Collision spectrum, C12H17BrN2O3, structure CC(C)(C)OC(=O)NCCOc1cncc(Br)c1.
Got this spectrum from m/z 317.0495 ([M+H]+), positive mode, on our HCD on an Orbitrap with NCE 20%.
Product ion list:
strong (>30%): 173.9550 88.0392 260.9872
